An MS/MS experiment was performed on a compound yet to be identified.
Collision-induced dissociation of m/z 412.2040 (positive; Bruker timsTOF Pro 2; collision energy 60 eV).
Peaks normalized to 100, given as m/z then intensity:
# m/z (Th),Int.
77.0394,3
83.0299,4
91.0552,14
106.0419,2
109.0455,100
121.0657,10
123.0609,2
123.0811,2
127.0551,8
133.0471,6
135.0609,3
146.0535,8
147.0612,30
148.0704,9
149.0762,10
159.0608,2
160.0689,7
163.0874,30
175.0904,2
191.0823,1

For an [M+H]+ ion, the uncharged species has mass 412.2040 - 1.0073 = 411.1967 Da.
Elemental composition C23H26FN3O3 (+2.2 ppm, RDBE 12), picked from 90 formulas within 10 ppm.
Can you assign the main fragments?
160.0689 C11H9F+, loss of C12H18N3O3
149.0762 C10H10F+, loss of C13H17N3O3
147.0612 C10H8F+, loss of C13H19N3O3
109.0455 C7H6F+, loss of C16H21N3O3; fluorobenzyl
Fragment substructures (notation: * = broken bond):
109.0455 *Cc1ccc(F)cc1
Everything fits 4-[(4-fluorophenyl)methyl]-N-{[3-(3-methoxy-4-methylphenyl)-1,2,4-oxadiazol-5-yl]methyl}oxan-4-amine, C23H26FN3O3, SMILES COc1cc(-c2noc(CNC3(Cc4ccc(F)cc4)CCOCC3)n2)ccc1C.
